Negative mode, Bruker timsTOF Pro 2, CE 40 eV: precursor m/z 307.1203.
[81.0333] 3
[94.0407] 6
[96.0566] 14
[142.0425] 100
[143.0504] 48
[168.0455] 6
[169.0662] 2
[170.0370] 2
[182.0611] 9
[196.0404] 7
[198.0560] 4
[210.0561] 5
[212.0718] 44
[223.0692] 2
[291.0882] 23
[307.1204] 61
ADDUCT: [M-H]-
NEUTRAL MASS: 308.1273
FORMULA: C17H16N4O2
FRAGMENTS: 291.0882 C16H11N4O2-, 212.0718 C13H10NO2-, 143.0504 C10H7O-
GROUPS: amide; phenol; benzene ring
SMILES: CC1c2nncn2CCN1C(=O)c1cccc2cc(O)ccc12
